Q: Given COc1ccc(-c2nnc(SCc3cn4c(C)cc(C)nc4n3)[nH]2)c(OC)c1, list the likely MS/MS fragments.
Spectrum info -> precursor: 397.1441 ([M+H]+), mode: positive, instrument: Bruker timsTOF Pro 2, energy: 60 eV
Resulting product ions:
strong (>30%): 160.0875 161.0949 134.0717
medium (5-30%): 107.0608 192.0596 148.0874 120.0618 119.0608
weak (<5%): 133.0766 191.0694 146.0721
